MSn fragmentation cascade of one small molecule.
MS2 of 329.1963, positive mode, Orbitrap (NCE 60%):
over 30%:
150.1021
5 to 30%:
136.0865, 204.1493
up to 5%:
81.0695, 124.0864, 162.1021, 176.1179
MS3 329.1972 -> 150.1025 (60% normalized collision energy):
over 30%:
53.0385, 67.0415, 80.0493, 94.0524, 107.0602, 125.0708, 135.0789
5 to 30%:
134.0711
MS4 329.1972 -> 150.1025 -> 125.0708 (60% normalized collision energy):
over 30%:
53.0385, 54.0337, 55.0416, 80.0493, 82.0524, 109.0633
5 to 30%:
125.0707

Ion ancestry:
C18H25N4O2+ -(C10H13NO2)-> C8H12N3+
1. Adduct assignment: [M+H]+
2. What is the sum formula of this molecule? C18H24N4O2
3. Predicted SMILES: CCc1cnc(N2CCCC(COc3cccc(OC)n3)C2)nc1
